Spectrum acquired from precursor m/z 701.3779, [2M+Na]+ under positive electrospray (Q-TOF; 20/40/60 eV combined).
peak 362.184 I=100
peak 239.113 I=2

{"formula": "C20H25N3O2"}
